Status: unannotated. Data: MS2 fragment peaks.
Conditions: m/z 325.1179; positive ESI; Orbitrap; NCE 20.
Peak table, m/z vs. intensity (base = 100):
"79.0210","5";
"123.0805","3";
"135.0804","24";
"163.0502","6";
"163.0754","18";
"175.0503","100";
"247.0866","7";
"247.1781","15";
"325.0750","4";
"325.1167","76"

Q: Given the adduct [M+H]+, what is the neutral mass? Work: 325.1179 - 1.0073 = 324.1106 Da.
The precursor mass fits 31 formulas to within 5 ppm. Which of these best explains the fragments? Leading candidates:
C18H16N2O4 -1.2 ppm, 89%
C13H17ClN6O2 +1.5 ppm, 89%
C12H17N6O3P +2.0 ppm, 89%
C11H13FN8O3 +3.6 ppm, 89%
Tie-break: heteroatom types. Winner C18H16N2O4 (-1.2 ppm, RDBE 12); runner-up C13H17ClN6O2 needs more element kinds.
Consistent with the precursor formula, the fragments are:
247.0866 C16H11N2O+, loss of C2H6O3
175.0503 C9H7N2O2+, loss of C9H10O2
163.0754 C10H11O2+, loss of C8H6N2O2
163.0502 C8H7N2O2+, loss of C10H10O2
135.0804 C9H11O+, loss of C9H6N2O3
123.0805 C8H11O+, loss of C10H6N2O3
Conclusion: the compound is Cc1cc(C)cc(OCC(=O)NN2C(=O)c3ccccc3C2=O)c1, formula C18H16N2O4.
